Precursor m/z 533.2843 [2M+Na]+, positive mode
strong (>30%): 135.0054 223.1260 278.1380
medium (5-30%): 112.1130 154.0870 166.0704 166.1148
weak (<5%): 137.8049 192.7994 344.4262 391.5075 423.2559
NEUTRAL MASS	255.1471
FORMULA	C13H21NO4
FRAGMENTS	154.0870 C8H12NO2+, 135.0054 C5H4NaO3+, 112.1130 C7H14N+
GROUPS	carboxylic acid; amide; methoxy
SMILES	COC1(C)CC(NC(=O)C2CC2C(=O)O)C1(C)C
NAME	2-[(3-methoxy-2,2,3-trimethylcyclobutyl)carbamoyl]cyclopropane-1-carboxylic acid
INSTRUMENT	Bruker timsTOF Pro 2
COLLISION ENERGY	60 eV
CCS	223.3
